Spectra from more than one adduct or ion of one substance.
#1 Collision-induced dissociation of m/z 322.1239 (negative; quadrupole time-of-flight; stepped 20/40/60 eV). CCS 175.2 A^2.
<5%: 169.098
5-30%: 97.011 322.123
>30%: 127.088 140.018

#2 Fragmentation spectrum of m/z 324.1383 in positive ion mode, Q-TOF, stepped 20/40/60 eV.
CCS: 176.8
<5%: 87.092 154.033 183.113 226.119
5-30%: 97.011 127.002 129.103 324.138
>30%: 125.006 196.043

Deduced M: 323.1312 from 322.1239 as [M-H]-; 323.1310 from 324.1383 as [M+H]+.
{"formula": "C15H21N3O3S", "fragments": "from the [M+H]+ precursor, 196.043 C9H10NO2S+, 183.113 C9H15N2O2+, 129.103 C6H13N2O+, 125.006 C6H5OS+, 97.011 C5H5S+", "smiles": "CC(=O)N1CCN(C(=O)CCNC(=O)c2sccc2C)CC1", "name": "N-[3-(4-acetylpiperazin-1-yl)-3-oxopropyl]-3-methylthiophene-2-carboxamide"}
